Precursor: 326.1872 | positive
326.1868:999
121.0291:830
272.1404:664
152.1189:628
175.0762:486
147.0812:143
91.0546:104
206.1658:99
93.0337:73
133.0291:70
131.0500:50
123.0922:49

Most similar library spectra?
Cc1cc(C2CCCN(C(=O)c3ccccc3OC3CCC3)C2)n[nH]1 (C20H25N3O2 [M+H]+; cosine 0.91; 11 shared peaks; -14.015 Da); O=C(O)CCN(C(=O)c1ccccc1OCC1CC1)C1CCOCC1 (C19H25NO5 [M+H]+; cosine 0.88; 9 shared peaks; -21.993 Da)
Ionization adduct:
[M+H]+
Neutral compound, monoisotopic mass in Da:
325.1790
What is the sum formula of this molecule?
C19H23N3O2
Mass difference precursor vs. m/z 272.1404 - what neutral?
C4H6
Groups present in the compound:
amide, benzene ring, piperidine, pyrazole
Can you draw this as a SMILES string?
C1CCC(c2ccn[nH]2)CN1C(=O)c1ccccc1OC1CCC1
Which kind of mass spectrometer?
Bruker timsTOF Pro 2
Collision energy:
20/40/60 eV combined
CCS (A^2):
176.3
